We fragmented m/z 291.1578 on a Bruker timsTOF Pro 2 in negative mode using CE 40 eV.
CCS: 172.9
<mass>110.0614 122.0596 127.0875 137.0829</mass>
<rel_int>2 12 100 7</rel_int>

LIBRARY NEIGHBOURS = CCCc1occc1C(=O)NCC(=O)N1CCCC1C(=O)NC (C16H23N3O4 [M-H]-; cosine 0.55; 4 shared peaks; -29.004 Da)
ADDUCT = [M-H]-
CANDIDATE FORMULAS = C13H20N6O2 (+1.0 ppm), C18H25FS (-3.5 ppm), C11H25N4O3P (-4.6 ppm), C12H24N2O6 (+5.6 ppm); 18 CHNOPSFCl formulas within 10 ppm
FORMULA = C13H20N6O2
RDBE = 7
SMILES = n1cc(NC(=O)N2CCCC(C(N)=O)C2)cnc1N(C)C
